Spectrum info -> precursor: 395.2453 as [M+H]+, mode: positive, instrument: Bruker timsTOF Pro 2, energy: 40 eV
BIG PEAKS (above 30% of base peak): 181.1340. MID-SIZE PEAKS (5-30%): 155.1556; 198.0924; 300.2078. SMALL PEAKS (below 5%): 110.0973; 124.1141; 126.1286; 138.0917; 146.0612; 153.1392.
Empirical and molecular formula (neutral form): C23H30N4O2
Structural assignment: c1cc(CNC(=O)N2CCC3(CCCN(C)C3)C2)ccc1Cn1ccccc1=O
Any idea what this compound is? 7-methyl-N-({4-[(2-oxo-1,2-dihydropyridin-1-yl)methyl]phenyl}methyl)-2,7-diazaspiro[4.5]decane-2-carboxamide
